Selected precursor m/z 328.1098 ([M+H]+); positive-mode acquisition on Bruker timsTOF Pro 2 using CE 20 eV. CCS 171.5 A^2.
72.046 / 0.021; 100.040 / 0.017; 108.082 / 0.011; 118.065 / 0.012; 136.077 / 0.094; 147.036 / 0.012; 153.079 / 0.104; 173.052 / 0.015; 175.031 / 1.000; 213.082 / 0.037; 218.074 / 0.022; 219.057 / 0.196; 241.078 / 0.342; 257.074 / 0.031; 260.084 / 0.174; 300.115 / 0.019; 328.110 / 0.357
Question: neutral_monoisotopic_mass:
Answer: 327.1019
Question: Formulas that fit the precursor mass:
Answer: C12H17F4N3OS (-1.0 ppm), C17H14FN3O3 (+1.8 ppm), C16H19ClFNO3 (-3.7 ppm), C9H18F5N3O2S (-4.5 ppm), C15H13F4N3O (+9.3 ppm); 58 CHNOPSFCl formulas within 10 ppm
Question: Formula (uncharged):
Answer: C17H14FN3O3
Question: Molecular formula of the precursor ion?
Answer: C17H15FN3O3+
Question: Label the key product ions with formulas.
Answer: 260.084 C13H11FN3O2+; 219.057 C11H8FN2O2+; 175.031 C9H4FN2O+
Question: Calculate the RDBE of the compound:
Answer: 12
Question: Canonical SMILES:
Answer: O=C(c1cc2nccnc2cc1F)N1CCOC(c2ccco2)C1
Question: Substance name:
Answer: 6-fluoro-7-[2-(furan-2-yl)morpholine-4-carbonyl]quinoxaline
